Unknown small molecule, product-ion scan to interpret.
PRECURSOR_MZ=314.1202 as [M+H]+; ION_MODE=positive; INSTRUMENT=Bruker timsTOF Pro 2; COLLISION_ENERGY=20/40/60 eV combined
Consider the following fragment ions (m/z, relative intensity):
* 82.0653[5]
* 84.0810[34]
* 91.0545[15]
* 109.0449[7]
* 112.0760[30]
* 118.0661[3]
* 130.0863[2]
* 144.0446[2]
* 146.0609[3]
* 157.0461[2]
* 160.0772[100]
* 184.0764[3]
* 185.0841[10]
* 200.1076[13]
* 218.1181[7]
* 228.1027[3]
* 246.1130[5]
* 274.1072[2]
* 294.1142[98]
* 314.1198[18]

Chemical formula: C15H17F2NO4. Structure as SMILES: CC1(C(=O)O)CCN(C(=O)Cc2ccccc2OC(F)F)C1.
